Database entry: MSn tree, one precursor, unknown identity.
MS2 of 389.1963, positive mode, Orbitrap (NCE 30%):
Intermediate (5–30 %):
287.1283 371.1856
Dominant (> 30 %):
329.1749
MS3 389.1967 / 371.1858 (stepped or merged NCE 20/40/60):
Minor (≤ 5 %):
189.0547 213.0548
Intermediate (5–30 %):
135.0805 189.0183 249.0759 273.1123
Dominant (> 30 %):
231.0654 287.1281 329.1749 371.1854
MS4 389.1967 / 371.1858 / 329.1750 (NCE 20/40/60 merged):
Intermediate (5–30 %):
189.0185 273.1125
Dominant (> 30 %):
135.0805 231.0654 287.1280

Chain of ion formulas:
C22H29O6+, minus H2O gives C22H27O5+, minus C2H2O gives C20H25O4+
{"adduct": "[M+H]+", "formula": "C22H28O6", "class": "Benzopyrans / 1-benzopyrans", "smiles": "CCCC(CC(=O)O)c1c(O)c2c(c3c1OC(C)(C)C=C3)OC(C)C(C)C2=O", "name": "Calolongic acid", "main_genus": "Calophyllum"}
